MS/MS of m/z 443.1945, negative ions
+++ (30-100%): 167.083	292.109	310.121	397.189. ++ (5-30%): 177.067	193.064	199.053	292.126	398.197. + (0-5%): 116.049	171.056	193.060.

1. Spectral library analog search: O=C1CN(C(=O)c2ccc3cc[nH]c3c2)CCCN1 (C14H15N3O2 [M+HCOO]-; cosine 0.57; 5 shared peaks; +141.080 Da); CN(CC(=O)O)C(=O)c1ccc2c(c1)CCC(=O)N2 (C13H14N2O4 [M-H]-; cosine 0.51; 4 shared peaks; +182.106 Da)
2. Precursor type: [M+HCOO]-
3. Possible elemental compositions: C21H26N4O4 (+2.2 ppm), C17H34O8S (-2.9 ppm), C23H33Cl2F (+4.9 ppm), C17H22N10O2 (+9.0 ppm); 89 CHNOPSFCl formulas within 10 ppm
4. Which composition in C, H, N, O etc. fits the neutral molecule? C21H26N4O4
5. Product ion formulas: 398.197 C21H26N4O4-, 397.189 C21H25N4O4-, 310.121 C17H16N3O3-, 292.109 C17H14N3O2-, 167.083 C8H11N2O2-
6. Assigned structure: O=C(NCC(=O)N1CCCCC1C(=O)N1CCOCC1)c1cc2ccccc2[nH]1
7. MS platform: Bruker timsTOF Pro 2
8. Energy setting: 20/40/60 eV combined
9. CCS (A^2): 203.4
